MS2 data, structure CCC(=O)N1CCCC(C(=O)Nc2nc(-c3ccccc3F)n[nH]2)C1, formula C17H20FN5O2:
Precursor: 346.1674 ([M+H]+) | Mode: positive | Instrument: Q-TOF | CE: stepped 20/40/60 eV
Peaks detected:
(84.081 72.1) <C5H10N+>
(112.076 100.0) <C6H10NO+>
(140.107 29.2) <C8H14NO+>
(168.102 67.5) <C9H14NO2+>
(179.073 34.8) <C8H8FN4+>
(191.073 4.0) <C9H8FN4+>
(290.142 10.3) <C14H17FN5O+>
(346.168 64.9) <C17H21FN5O2+>
Collision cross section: 178.3
